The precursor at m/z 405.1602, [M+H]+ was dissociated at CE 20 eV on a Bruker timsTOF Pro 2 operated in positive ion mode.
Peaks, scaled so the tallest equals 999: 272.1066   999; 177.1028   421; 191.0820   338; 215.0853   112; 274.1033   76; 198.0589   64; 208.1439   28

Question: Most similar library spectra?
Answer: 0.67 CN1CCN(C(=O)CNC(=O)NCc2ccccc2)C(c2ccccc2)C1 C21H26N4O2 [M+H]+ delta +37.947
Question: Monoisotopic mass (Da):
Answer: 404.1518
Question: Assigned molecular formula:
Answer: C19H24N4O4S
Question: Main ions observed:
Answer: 272.1066 C11H18N3O3S+, 198.0589 C9H12NO2S+, 191.0820 C10H11N2O2+, 177.1028 C10H13N2O+
Question: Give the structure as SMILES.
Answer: C(NC(=O)NCC(=O)NCc1ccc(CS(=O)(=O)NC)cc1)c1ccccc1
